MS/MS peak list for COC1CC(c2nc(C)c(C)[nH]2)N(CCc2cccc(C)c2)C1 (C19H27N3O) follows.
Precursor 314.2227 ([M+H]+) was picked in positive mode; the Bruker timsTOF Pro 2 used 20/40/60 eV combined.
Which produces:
77.0397:3[C6H5+] 91.0548:19[C7H7+] 97.0767:27[C5H9N2+] 103.0550:4[C8H7+] 104.0624:3[C8H8+] 109.0766:2[C6H9N2+] 115.0549:2[C9H7+] 117.0706:13[C9H9+] 119.0862:76[C9H11+] 135.0924:2[C8H11N2+] 186.1285:22[C13H16N+] 218.1549:100[C14H20NO+] 314.2234:18[C19H28N3O+]
